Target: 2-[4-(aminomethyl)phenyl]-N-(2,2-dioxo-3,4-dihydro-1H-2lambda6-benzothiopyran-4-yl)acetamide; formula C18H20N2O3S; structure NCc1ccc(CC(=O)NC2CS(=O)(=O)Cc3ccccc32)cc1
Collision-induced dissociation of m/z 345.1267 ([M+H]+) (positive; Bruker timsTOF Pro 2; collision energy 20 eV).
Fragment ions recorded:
moz: [105.0707, 117.0705, 131.0499, 181.0325, 328.1010, 345.1278]
rel_int: [78, 9, 69, 34, 100, 6]
